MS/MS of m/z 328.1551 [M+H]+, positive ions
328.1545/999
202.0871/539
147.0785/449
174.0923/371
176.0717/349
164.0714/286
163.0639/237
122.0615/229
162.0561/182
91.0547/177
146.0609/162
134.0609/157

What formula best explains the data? C19H21NO4. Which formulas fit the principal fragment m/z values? 202.0871 C12H12NO2+, 176.0717 C10H10NO2+, 174.0923 C11H12NO+, 164.0714 C9H10NO2+, 163.0639 C9H9NO2+. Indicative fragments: 91.0547 = benzyl/tropylium. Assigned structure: Cc1ccccc1OCC(O)COc1ccc2c(c1)CCC(=O)N2. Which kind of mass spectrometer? Bruker timsTOF Pro 2. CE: 20/40/60 eV combined. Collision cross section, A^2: 183.4.
